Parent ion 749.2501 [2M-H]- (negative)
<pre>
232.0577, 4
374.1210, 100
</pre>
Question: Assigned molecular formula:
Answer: C20H19F2NO4
Question: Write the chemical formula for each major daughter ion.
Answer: 374.1210 C20H18F2NO4-, 232.0577 C13H8F2NO-
Question: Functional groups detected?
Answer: carboxylic acid; amide; benzene ring; aryl fluoride
Question: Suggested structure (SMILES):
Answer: O=C(O)CC1(NC(=O)c2ccc(-c3ccc(F)cc3)cc2F)CCOCC1
Question: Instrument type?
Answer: Bruker timsTOF Pro 2
Question: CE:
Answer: stepped 20/40/60 eV
Question: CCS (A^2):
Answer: 260.5
